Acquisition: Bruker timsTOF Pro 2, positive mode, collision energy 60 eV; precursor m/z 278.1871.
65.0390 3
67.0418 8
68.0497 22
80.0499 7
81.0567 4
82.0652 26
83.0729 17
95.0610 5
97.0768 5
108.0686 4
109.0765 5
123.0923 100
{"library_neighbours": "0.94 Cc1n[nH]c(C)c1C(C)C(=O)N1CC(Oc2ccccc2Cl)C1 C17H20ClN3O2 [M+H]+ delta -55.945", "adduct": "[M+H]+", "candidate_formulas": "C12H24FN3O3 (-1.2 ppm), C15H23N3O2 (+2.9 ppm), C8H20FN9O (+8.4 ppm), C12H27N3O2S (-9.3 ppm); 8 CHNOPSFCl formulas within 10 ppm", "formula": "C15H23N3O2", "smiles": "Cc1n[nH]c(C)c1C(C)C(=O)N1CCOC2CCCC21"}
